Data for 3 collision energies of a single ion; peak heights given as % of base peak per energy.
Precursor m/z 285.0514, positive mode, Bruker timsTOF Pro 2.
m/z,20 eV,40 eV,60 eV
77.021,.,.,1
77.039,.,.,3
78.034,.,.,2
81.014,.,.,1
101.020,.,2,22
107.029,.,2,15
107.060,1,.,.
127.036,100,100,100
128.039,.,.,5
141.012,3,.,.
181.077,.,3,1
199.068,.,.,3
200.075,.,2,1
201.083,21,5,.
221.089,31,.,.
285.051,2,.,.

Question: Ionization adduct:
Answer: [M+H]+
Question: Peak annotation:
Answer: 127.036 C7H5F2+; 107.029 C7H4F+
Question: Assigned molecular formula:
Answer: C12H10F2N2O2S
Question: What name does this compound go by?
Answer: 1-(2,4-difluorophenyl)-N-(pyridin-2-yl)methanesulfonamide
Question: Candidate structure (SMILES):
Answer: O=S(=O)(Cc1ccc(F)cc1F)Nc1ccccn1
